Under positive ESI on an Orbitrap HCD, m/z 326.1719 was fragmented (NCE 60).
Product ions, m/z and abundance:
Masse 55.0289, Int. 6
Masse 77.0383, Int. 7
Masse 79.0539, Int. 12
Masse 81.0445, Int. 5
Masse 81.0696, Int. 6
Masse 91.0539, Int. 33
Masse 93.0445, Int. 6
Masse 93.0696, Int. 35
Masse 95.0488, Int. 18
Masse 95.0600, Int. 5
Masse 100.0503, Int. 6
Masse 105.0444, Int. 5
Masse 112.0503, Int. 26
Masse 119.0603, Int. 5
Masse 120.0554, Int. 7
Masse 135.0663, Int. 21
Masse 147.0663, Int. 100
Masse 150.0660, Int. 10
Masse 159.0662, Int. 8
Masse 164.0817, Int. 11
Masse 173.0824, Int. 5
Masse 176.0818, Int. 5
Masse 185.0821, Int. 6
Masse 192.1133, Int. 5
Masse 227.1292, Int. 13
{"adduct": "[M+H]+", "formula": "C16H19N7O", "smiles": "Cn1c(C2C(C3CC3)CCN2c2ncnn3cccc23)n[nH]c1=O"}
